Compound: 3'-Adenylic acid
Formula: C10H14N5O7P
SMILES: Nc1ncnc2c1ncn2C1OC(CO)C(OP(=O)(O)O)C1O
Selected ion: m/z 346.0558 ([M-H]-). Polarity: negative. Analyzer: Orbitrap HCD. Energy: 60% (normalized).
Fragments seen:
{"peaks": [[78.9586, 100, "O3P-"], [134.0469, 50, "C5H4N5-"], [96.9692, 23, "H2O4P-"], [211.0014, 13, "C5H8O7P-"], [120.9693, 3, "C2H2O4P-"], [107.0359, 3]]}
